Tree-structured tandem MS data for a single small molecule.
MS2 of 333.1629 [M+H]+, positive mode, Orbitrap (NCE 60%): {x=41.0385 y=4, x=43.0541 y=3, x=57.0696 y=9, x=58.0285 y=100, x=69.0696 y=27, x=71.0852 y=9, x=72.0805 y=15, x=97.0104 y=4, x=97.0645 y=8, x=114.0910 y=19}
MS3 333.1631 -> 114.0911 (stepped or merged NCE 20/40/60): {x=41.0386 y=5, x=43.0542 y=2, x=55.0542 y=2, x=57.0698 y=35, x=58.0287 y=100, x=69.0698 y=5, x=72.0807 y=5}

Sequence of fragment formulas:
C18H25N2O2S+ -(C12H13NOS)-> C6H12NO+
Elemental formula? C18H24N2O2S
Identify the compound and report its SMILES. CC(C)(C)NC(=O)COc1ccc(CNCc2cccs2)cc1
Name: N-(tert-butyl)-2-(4-{[(2-thienylmethyl)amino]methyl}phenoxy)acetamide
